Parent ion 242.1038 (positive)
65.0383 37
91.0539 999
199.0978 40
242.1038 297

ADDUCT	[M+H]+
NEUTRAL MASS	241.0964
FORMULA	C12H11N5O
FRAGMENTS	199.0978 C11H11N4+, 91.0539 C7H7+
DIAGNOSTIC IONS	91.0539 = benzyl/tropylium
CLASS	Imidazopyrimidines / Purines and purine derivatives
NAME	o6-benzylguanine
SMILES	Nc1nc(OCc2ccccc2)c2[nH]cnc2n1
INSTRUMENT	Orbitrap ID-X
COLLISION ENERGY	merged NCE 20/30/60
